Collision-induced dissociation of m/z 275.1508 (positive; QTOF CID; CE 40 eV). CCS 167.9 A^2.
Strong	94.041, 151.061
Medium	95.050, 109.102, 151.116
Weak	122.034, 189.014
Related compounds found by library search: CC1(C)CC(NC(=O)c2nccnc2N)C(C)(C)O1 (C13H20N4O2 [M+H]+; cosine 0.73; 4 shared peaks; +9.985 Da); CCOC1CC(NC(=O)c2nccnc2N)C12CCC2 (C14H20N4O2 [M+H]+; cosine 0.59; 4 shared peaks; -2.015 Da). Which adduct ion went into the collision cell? [M+H-H2O]+. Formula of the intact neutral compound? C14H20N4O3. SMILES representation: Nc1nccnc1C(=O)NCC(C(=O)O)C1CCCCC1.
